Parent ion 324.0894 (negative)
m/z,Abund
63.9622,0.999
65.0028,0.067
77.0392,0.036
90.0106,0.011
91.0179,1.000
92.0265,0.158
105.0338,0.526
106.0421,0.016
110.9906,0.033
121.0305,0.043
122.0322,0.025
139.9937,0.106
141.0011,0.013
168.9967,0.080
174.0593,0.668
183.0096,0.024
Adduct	[M-H]-
Candidate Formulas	C11H13ClFN9 (+0.1 ppm), C18H15NO5 (+5.1 ppm), C15H19NO5S (-5.3 ppm); 58 CHNOPSFCl formulas within 10 ppm
Formula	C15H19NO5S
Fragments	174.0593 C7H12NO2S-; 105.0338 C7H5O-; 92.0265 C6H4O-; 91.0179 C6H3O-; 63.9622 O2S-
Smiles	C=CC1CCN(S(=O)(=O)c2ccc(C(=O)O)cc2OC)CC1
Instrument	Bruker timsTOF Pro 2
Collision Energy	60 eV
Ccs	181.3
